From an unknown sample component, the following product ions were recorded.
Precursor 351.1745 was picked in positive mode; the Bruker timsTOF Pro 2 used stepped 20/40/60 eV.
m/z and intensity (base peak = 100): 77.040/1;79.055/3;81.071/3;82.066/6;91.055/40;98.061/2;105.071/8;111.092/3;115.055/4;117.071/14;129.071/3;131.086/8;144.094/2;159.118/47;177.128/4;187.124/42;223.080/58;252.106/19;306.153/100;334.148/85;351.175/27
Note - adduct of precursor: [M+H]+
Neutral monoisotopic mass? 350.1664
Precursor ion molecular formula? C18H27N2O3S+
Major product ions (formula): 334.148 C18H24NO3S+; 306.153 C17H24NO2S+; 223.080 C12H15O2S+
Which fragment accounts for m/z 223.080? C12H15O2S+
Name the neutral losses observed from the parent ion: H3N (ammonia) to 334.148, CH3NO (formamide (or NH3 + CO)) to 306.153
Which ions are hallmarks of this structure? 91.055 = benzyl/tropylium
Identify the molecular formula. C18H26N2O3S
Unsaturation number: 7
Which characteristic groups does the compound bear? amide; sulfonamide; benzene ring; piperidine
Structure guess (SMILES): NC(=O)C1CCN(S(=O)(=O)c2ccc(C3CCCCC3)cc2)CC1
